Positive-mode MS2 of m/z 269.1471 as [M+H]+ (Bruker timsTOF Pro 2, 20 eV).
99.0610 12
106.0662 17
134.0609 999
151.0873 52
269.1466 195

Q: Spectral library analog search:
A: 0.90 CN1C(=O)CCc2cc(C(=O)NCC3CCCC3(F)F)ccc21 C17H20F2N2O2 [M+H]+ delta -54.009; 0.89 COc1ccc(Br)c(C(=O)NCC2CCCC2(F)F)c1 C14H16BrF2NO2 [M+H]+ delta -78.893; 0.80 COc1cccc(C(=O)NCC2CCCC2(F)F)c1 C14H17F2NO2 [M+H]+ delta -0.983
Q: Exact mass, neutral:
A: 268.1387
Q: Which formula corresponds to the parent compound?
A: C14H18F2N2O
Q: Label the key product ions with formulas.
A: 151.0873 C8H11N2O+, 134.0609 C8H8NO+
Q: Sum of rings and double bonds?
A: 6
Q: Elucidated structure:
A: c1cc(CNC(C)C2CC(F)(F)C2)cc(C(N)=O)c1
